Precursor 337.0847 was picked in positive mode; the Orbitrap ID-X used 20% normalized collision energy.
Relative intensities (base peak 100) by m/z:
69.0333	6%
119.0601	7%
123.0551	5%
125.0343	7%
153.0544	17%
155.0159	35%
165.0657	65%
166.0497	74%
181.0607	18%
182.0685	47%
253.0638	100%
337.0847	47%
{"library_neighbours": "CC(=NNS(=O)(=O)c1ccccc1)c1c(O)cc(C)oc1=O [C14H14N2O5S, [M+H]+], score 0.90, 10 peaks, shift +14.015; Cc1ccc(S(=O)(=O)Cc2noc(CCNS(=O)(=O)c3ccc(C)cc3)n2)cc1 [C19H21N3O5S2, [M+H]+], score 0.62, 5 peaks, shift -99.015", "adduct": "[M+H]+", "candidate_formulas": "C9H17N6O4PS (+1.4 ppm), C15H16N2O5S (-1.7 ppm), C15H19ClF2O2S (+3.5 ppm), C23H12O3 (-3.6 ppm); 51 CHNOPSFCl formulas within 5 ppm", "formula": "C15H16N2O5S", "fragments": "253.0638 C11H13N2O3S+; 182.0685 C8H10N2O3+; 181.0607 C8H9N2O3+; 166.0497 C8H8NO3+; 165.0657 C8H9N2O2+; 155.0159 C7H7O2S+; 153.0544 C8H9O3+; 123.0551 C6H7N2O+", "groups": "ketone, sulfonamide, benzene ring", "smiles": "CC(=O)c1c(NNS(=O)(=O)c2ccc(C)cc2)oc(C)cc1=O"}
